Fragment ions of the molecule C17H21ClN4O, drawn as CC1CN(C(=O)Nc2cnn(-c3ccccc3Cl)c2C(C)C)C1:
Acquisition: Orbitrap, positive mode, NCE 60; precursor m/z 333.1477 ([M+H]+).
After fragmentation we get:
<mz>55.0539 72.0804 138.0101 158.0471 169.0757 185.0580 199.1103 220.0271</mz>
<ab>0.446 0.430 0.338 0.253 0.539 0.393 0.266 1.000</ab>
